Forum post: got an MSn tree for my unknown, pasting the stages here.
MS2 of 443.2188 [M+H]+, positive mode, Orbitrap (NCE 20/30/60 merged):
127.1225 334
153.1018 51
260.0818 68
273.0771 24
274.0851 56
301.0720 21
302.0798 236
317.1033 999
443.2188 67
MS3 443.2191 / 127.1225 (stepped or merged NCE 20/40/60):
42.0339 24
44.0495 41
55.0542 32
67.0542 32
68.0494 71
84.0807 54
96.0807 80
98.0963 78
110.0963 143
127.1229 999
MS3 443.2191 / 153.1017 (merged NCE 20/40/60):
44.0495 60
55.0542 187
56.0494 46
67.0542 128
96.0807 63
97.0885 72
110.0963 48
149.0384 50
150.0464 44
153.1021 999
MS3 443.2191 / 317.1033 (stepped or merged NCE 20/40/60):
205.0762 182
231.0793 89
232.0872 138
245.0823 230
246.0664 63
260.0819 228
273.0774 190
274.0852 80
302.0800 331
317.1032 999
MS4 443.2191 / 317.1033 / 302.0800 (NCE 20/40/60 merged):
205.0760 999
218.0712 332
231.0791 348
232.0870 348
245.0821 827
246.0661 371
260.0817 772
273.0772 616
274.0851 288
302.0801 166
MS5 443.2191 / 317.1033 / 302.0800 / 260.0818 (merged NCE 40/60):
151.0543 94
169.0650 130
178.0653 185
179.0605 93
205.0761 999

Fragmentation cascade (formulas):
C25H27N6O2+, minus C18H12N4O2 gives C7H15N2+
C25H27N6O2+, minus C17H14N4O gives C8H13N2O+
C25H27N6O2+, minus C7H14N2 gives C18H13N4O2+, minus CH3 gives C17H10N4O2+, minus CNO gives C16H10N3O+
{"formula": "C25H26N6O2", "name": "Theliatinib", "smiles": "C#Cc1cccc(Nc2ncnc3cc(OC)c(NC(=O)N4CC5CCN(C)C5C4)cc23)c1"}
